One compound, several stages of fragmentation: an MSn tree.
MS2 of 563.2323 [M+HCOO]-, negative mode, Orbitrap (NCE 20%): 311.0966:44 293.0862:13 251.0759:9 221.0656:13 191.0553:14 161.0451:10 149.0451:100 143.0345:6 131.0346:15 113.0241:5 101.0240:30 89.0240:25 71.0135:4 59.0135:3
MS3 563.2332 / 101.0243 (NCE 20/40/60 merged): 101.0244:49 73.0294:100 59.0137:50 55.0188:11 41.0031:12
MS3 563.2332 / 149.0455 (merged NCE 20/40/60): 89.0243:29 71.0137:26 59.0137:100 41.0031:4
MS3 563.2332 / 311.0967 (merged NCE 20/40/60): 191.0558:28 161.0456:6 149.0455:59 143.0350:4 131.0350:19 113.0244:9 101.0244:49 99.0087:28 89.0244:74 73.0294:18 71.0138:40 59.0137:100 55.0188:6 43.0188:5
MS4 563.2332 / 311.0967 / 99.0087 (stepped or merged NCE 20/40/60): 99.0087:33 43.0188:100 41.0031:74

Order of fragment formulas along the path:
C25H39O14-, minus C21H34O11 gives C4H5O3-
C25H39O14-, minus C20H30O9 gives C5H9O5-
C25H39O14-, minus C14H20O4 gives C11H19O10-, minus C7H16O7 gives C4H3O3-
FORMULA	C24H38O12
SMILES	CC1(C)CC(O)CC(C)(OC2OC(COC3OCC(O)(CO)C3O)C(O)C(O)C2O)C1=C=CC(C)=O
